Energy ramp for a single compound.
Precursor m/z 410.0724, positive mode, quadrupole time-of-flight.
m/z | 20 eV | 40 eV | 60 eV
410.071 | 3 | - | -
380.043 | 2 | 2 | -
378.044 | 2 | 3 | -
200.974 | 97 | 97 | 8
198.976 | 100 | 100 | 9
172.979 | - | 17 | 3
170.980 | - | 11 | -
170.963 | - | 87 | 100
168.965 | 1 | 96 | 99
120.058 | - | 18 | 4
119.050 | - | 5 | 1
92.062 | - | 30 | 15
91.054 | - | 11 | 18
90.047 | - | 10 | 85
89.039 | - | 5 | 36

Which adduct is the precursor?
[M+H]+
What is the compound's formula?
C17H20BrN3O4
Deduced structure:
COCCn1nc(C(=O)N(C)Cc2cc(Br)ccc2OC)ccc1=O
